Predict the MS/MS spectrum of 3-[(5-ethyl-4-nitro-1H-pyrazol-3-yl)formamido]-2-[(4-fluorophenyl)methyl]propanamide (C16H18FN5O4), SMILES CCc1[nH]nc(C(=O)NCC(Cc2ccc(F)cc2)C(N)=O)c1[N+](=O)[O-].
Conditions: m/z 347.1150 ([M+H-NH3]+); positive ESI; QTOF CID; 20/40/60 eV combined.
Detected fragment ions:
| m/z | Abundance % |
| ----- | ----- |
| 109.0453 | 34 |
| 115.0552 | 49 |
| 133.0456 | 23 |
| 135.0614 | 100 |
| 163.0559 | 61 |
| 168.0407 | 17 |
| 185.0669 | 28 |
| 197.0662 | 5 |
CCS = 169.0
